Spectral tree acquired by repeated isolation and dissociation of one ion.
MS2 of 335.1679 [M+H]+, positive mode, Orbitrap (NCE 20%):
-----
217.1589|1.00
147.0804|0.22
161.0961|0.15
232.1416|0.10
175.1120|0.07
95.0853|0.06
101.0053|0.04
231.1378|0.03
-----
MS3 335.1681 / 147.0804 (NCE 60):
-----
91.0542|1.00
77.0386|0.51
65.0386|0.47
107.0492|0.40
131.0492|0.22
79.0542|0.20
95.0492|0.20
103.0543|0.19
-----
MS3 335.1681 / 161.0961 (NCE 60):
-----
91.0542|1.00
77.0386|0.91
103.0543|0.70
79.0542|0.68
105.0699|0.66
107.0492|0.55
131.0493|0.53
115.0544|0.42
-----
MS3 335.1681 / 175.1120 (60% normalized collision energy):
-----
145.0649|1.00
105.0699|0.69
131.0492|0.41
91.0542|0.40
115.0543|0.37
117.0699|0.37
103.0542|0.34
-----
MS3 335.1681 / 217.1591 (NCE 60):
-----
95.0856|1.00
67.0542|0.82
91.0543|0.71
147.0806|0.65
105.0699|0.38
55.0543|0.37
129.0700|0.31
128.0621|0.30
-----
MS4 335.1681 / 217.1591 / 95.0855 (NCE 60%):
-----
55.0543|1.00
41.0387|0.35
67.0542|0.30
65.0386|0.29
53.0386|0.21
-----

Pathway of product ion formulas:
C19H27O3S+, minus C9H16O2S gives C10H11O+
C19H27O3S+, minus C8H14O2S gives C11H13O+
C19H27O3S+, minus C7H12O2S gives C12H15O+
C19H27O3S+, minus C4H6O2S gives C15H21O+, minus C8H10O gives C7H11+
Neutral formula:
C19H26O3S
Predicted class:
Lipids and lipid-like molecules > Prenol lipids > Sesquiterpenoids
NP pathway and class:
Terpenoids; Sesquiterpenoids; Eremophilane sesquiterpenoids
SMILES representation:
CSC=CC(=O)OC1CCC2=CC(=O)C(=C(C)C)CC2(C)C1C
Can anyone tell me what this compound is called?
Ues7BS5jmk
